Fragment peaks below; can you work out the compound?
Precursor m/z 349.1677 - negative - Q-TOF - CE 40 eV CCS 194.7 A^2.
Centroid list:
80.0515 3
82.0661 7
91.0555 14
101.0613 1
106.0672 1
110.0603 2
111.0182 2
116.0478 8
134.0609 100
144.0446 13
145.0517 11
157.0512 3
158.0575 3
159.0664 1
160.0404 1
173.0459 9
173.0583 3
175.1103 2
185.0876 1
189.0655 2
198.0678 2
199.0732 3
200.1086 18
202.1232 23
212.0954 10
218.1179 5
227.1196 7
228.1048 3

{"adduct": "[M-H]-", "formula": "C20H22N4O2", "smiles": "Cc1ccccc1C(=O)NC(CC(C)C)c1nc(-c2ccncc2)no1"}
